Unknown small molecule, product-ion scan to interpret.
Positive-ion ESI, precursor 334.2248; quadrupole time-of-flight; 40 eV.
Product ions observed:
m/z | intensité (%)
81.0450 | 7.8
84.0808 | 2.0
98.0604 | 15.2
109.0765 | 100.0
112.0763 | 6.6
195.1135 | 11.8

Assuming [M+H]+, what neutral mass results? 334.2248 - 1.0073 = 333.2175 Da.
12 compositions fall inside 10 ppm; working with C17H27N5O2 (+3.1 ppm; RDBE 7).
Major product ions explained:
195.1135 C10H15N2O2+, loss of C7H13N3
112.0763 C6H10NO+, loss of C11H18N4O
109.0765 C6H9N2+, loss of C11H19N3O2
98.0604 C5H8NO+, loss of C12H20N4O
81.0450 C4H5N2+, loss of C13H23N3O2
Q: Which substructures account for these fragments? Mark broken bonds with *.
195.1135 *CCCNC(=O)C1CCN(C(*)=O)CC1
109.0765 *CCCn1cccn1
98.0604 *C(=O)N1CCCC1
81.0450 *Cn1cccn1
Answer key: N-[3-(1H-pyrazol-1-yl)propyl]-1-(pyrrolidine-1-carbonyl)piperidine-4-carboxamide (C17H27N5O2); SMILES O=C(NCCCn1cccn1)C1CCN(C(=O)N2CCCC2)CC1
